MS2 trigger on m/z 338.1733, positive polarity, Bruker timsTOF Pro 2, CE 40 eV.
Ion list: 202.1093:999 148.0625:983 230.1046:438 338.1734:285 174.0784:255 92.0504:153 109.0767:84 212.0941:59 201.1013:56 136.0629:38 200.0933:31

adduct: [M+H]+
candidate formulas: C16H23F4NO2 (-1.4 ppm), C17H19N7O (+2.7 ppm), C18H24FNO4 (-8.6 ppm), C19H28ClNS (+8.7 ppm); 37 CHNOPSFCl formulas within 10 ppm
formula: C17H19N7O
fragments: 230.1046 C11H12N5O+; 212.0941 C11H10N5+; 202.1093 C10H12N5+; 201.1013 C12H13N2O+; 174.0784 C8H8N5+; 148.0625 C6H6N5+; 109.0767 C6H9N2+; 92.0504 C6H6N+
groups: amide; pyridine; piperidine; pyrazole; pyrimidine
smiles: O=C(NCc1cccnc1)C1CCN(c2ncnc3[nH]ncc23)CC1
